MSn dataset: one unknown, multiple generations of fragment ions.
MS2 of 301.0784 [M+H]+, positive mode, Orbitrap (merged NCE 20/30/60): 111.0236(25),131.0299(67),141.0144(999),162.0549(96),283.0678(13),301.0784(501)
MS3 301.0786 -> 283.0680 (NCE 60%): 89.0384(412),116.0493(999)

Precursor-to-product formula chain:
C16H11F2N2O2+ -(H2O)-> C16H9F2N2O+
formula: C16H10F2N2O2
smiles: O=C(Nc1nc(-c2ccccc2)co1)c1ccc(F)cc1F
